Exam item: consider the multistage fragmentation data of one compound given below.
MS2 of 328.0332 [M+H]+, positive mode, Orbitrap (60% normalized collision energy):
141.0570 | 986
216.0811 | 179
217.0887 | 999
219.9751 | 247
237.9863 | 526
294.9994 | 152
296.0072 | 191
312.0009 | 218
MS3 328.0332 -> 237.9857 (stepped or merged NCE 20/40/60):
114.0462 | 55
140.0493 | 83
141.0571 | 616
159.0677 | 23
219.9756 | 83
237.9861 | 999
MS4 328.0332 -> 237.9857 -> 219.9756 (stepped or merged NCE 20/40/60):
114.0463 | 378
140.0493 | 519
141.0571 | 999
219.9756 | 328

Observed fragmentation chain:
C17H15BrNO+ -(C7H6)-> C10H9BrNO+ -(H2O)-> C10H7BrN+
1. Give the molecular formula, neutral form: C17H14BrNO
2. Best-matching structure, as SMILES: COc1nc2cc(Br)ccc2cc1Cc1ccccc1
